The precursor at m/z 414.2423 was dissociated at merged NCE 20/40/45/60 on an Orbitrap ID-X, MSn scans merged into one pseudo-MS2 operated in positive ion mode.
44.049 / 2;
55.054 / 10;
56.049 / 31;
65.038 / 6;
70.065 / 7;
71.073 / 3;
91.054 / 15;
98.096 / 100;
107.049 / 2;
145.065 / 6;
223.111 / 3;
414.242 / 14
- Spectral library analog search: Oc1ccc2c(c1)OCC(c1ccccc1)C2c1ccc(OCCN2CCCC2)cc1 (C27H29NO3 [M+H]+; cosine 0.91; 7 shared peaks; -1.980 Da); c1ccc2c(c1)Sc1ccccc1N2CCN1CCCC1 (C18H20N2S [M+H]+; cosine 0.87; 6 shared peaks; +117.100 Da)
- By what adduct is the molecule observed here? [M+H]+
- Determine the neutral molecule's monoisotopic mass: 413.2355
- Which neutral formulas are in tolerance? C28H31NO2 (-1.1 ppm), C18H37FNO6P (+1.9 ppm), C25H32FNO3 (-3.9 ppm), C16H34F2N5O3P (-4.1 ppm); 35 CHNOPSFCl formulas within 5 ppm
- What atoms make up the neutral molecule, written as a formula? C28H31NO2
- Motif-indicating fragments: 91.054 = benzyl/tropylium; 70.065 = pyrrolinium (proline/pyrrolidine immonium)
- From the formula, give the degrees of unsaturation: 14
- State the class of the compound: Phenylnaphthalenes
- List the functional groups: phenol; tertiary amine; benzene ring; pyrrolidine
- In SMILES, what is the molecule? Oc1ccc2c(c1)CCC(c1ccccc1)C2c1ccc(OCCN2CCCC2)cc1
- Name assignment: Lasofoxifene
